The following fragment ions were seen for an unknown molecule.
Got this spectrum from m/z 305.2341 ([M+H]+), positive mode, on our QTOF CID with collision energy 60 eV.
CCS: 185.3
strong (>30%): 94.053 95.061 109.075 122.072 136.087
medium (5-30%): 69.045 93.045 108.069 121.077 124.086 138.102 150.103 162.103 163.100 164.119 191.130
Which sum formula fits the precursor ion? C17H29N4O+. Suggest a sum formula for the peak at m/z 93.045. C5H5N2+. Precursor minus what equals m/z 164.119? C8H15NO. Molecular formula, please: C17H28N4O. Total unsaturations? 6. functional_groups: alcohol; tertiary amine; aniline nitrogen; piperazine; pyrimidine. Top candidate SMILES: Cc1nccc(N2CCN(CC(O)C3CCCCC3)CC2)n1. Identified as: 1-cyclohexyl-2-[4-(2-methylpyrimidin-4-yl)piperazin-1-yl]ethan-1-ol.
